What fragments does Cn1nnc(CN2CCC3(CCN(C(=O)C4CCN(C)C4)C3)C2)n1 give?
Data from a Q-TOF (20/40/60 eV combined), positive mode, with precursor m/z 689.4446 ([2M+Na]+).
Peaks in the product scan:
| m/z | rel. int. |
|---|---|
| 272.1735 | 8 |
| 328.2112 | 10 |
| 356.2170 | 100 |
